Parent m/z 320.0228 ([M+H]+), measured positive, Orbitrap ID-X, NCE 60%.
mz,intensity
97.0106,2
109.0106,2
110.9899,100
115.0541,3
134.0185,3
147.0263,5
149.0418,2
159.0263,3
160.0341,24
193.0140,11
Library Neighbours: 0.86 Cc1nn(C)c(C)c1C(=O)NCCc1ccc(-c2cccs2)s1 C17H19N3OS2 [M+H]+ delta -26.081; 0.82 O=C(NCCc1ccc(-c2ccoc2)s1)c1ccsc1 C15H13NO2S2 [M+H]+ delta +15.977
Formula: C15H13NOS3
Fragments: 193.0140 C10H9S2+; 110.9899 C5H3OS+
Smiles: O=C(NCCc1ccc(-c2cccs2)s1)c1cccs1
Name: N-(2-{[2,2'-bithiophene]-5-yl}ethyl)thiophene-2-carboxamide
